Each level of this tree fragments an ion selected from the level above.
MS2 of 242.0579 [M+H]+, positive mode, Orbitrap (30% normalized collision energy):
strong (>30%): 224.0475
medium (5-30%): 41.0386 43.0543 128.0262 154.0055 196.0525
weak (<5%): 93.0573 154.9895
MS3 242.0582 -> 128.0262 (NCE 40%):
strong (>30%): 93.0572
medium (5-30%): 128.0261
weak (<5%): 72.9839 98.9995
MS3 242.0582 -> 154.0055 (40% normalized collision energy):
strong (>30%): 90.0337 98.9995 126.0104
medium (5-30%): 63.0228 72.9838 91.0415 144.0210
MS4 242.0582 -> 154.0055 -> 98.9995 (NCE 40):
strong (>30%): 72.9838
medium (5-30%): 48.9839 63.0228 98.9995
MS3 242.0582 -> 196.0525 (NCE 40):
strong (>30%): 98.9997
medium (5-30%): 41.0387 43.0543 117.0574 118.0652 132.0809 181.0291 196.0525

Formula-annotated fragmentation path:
C11H13ClNO3+ -(C5H6O3)-> C6H7ClN+
C11H13ClNO3+ -(C4H8O2)-> C7H5ClNO+ -(C2HNO)-> C5H4Cl+
C11H13ClNO3+ -(CH2O2)-> C10H11ClNO+
1. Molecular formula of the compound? C11H12ClNO3
2. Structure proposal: C(C)(C)C(=O)Nc1ccc(Cl)c(C(=O)O)c1
